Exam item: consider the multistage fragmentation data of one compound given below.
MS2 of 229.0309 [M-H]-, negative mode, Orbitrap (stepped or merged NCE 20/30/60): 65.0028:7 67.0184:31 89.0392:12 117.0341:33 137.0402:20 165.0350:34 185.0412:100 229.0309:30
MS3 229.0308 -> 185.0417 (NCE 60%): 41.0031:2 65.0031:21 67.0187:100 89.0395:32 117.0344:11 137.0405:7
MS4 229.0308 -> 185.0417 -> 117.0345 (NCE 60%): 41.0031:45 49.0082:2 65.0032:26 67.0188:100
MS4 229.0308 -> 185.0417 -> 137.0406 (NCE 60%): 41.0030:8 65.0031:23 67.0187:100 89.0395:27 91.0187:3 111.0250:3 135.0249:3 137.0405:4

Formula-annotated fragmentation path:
C10H7F2O4- -(CO2)-> C9H7F2O2- -(CH2F2O)-> C8H5O-
C10H7F2O4- -(CO2)-> C9H7F2O2- -(CHFO)-> C8H6FO-
1. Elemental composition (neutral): C10H8F2O4
2. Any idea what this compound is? 6-(difluoromethoxy)-2,3-dihydro-1-benzofuran-2-carboxylic acid
3. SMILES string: O=C(O)C1Cc2ccc(OC(F)F)cc2O1
